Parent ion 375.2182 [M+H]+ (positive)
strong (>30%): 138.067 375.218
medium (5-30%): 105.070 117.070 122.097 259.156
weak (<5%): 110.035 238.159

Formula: C23H26N4O. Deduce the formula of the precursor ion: C23H27N4O+. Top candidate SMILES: CCn1cc(NC(=O)N(Cc2ccc(C)cc2)C2CCc3ccccc32)cn1. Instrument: Bruker timsTOF Pro 2. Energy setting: 20 eV. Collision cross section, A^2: 201.1.
